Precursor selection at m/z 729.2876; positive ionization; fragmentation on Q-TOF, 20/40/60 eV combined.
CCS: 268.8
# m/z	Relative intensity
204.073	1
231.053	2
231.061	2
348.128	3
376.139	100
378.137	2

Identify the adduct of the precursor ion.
[2M+Na]+
Formula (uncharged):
C18H19N5O3
Which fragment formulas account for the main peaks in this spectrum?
376.139 C18H19N5NaO3+
Rings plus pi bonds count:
12
Substructures:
amide; alcohol; benzene ring; pyridine
Proposed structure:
C1OCCC1(O)CNC(=O)c1nnn(-c2cccc3cccnc23)c1C
